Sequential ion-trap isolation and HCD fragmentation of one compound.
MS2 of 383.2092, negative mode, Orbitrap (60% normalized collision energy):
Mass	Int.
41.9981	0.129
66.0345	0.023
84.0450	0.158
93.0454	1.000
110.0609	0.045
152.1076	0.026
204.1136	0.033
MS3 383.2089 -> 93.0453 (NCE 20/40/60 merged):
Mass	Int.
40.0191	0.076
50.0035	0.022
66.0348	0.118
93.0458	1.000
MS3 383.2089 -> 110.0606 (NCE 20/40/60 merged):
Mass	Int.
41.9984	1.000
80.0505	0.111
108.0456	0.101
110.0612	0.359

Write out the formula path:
C21H27N4O3- -(C16H22N2O3)-> C5H5N2-
C21H27N4O3- -(C15H19N3O2)-> C6H8NO-
Which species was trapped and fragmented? [M-H]-
Candidate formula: C21H28N4O3
Best-matching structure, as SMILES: O=C(Nc1ccccn1)C1CCN(C(=O)C2CCN(C(=O)C3CC3)CC2)CC1
